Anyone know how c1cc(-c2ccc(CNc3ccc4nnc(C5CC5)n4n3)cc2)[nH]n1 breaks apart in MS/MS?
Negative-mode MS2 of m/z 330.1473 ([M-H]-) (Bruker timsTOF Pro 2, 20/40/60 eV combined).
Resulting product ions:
89.015=3 / 132.057=10 / 143.061=5 / 159.068=100 / 170.072=14 / 174.079=12 / 330.148=50
